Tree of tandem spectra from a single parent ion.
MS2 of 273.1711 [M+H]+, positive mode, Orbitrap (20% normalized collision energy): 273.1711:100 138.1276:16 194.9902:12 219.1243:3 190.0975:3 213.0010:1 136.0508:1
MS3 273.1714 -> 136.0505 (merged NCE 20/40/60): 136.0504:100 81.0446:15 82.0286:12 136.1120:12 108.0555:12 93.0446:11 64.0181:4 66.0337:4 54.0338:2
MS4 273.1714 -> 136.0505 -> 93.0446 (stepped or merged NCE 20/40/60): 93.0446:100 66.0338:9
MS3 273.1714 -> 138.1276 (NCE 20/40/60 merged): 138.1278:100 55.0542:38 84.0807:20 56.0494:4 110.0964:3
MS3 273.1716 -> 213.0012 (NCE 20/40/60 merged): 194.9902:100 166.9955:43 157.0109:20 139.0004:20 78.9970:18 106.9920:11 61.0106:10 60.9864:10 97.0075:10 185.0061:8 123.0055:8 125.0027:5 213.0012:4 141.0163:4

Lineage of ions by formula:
C15H21N4O+ -(C9H15N)-> C6H6N3O+ -(CHNO)-> C5H5N2+
C15H21N4O+ -(C6H5N3O)-> C9H16N+
What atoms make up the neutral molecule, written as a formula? C15H20N4O. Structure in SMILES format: O=c1[nH]c2cccnc2n1C1CCCN(CC2CC2)C1.
